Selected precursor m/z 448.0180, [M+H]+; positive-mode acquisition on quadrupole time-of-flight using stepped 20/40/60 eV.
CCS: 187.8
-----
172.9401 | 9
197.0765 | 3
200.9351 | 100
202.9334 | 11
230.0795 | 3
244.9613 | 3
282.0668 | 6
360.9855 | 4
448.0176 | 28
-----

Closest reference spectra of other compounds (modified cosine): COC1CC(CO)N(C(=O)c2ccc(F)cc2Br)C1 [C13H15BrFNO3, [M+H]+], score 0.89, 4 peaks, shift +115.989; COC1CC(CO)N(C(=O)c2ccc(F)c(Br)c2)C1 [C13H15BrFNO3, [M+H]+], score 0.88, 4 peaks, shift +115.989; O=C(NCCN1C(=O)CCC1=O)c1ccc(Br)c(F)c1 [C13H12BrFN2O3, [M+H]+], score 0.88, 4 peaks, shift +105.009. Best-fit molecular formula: C18H14BrF4NO3. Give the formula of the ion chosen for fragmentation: C18H15BrF4NO3+. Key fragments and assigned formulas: 244.9613 C9H7BrFO2+, 200.9351 C7H3BrFO+, 172.9401 C6H3BrF+. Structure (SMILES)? O=C(c1c(F)cccc1Br)N1CCOC(c2cccc(OC(F)(F)F)c2)C1. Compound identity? 4-(2-bromo-6-fluorobenzoyl)-2-[3-(trifluoromethoxy)phenyl]morpholine.
